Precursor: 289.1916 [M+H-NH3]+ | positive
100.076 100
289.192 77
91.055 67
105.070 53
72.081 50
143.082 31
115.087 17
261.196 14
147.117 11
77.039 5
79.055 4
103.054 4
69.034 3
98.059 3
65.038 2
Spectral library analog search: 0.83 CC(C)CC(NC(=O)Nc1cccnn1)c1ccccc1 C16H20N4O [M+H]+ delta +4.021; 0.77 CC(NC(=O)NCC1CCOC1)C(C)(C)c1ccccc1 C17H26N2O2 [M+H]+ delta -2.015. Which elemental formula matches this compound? C17H27N3O2. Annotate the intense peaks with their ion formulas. 105.070 C8H9+, 100.076 C5H10NO+, 72.081 C4H10N+. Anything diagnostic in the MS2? 77.039 = phenyl. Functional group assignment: amide; urea; benzene ring. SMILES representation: C(C)(C)(c1ccccc1)C(C)NC(=O)NCC(C)(C)C(N)=O. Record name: 2,2-dimethyl-3-{[(3-methyl-3-phenylbutan-2-yl)carbamoyl]amino}propanamide. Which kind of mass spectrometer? Bruker timsTOF Pro 2. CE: stepped 20/40/60 eV. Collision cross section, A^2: 166.0.
